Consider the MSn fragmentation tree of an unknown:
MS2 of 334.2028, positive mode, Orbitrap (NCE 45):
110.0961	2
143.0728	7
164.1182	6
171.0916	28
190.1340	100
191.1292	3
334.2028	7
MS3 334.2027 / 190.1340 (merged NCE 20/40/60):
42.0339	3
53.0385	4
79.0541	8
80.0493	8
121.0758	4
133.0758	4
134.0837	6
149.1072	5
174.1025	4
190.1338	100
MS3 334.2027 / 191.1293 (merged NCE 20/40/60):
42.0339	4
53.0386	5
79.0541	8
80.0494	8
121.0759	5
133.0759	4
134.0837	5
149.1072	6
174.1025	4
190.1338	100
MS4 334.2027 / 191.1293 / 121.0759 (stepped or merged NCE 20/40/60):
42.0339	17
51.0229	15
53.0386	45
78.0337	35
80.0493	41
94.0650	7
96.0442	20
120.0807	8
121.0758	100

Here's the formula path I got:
C20H24N5+, minus C9H8N2 gives C11H16N3+
C20H24N5+, minus C10H9N gives C10H15N4+, minus C3H6N2 gives C7H9N2+
Ionization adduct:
[M+H]+
Which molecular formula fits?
C20H23N5
Which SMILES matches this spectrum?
Cc1nc(C)c(C)c(N2CCN(c3ccnc4ccccc34)CC2)n1
